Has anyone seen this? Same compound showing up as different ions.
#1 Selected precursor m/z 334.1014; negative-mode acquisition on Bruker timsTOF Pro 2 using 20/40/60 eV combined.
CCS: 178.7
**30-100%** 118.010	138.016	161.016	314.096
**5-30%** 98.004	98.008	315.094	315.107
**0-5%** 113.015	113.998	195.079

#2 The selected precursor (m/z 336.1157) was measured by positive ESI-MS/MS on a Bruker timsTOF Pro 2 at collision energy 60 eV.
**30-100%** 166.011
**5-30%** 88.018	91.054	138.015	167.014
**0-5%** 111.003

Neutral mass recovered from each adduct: 335.1087 from 334.1014 as [M-H]-; 335.1084 from 336.1157 as [M+H]+.
Formula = C16H15F2N3O3
Fragments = from the [M+H]+ precursor, 166.011 C8H2F2NO+, 138.015 C7H2F2N+, 91.054 C7H7+
Smiles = N#Cc1cc(F)c(C(=O)N2CC3COCCC3(C(N)=O)C2)c(F)c1
